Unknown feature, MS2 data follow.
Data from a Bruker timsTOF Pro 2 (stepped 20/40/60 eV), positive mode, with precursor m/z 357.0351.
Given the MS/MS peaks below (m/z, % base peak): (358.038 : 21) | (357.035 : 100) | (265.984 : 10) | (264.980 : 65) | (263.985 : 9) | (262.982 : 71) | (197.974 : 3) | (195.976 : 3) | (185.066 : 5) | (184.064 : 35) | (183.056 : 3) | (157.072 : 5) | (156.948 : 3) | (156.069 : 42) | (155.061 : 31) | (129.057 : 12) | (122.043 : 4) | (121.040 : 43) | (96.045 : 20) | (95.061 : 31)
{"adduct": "[M+H]+", "formula": "C16H13BrN4O", "smiles": "Cc1c(C(=O)Nc2cccnc2)cnn1-c1ccc(Br)cc1"}
